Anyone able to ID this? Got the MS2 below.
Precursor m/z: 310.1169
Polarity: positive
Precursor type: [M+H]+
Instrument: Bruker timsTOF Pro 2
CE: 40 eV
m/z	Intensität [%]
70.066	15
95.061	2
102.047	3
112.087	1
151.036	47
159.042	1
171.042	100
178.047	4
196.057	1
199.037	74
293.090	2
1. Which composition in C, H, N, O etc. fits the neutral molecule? C15H14F3N3O
2. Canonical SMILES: c1(C2(N)CCC2)noc(C=Cc2cccc(C(F)(F)F)c2)n1
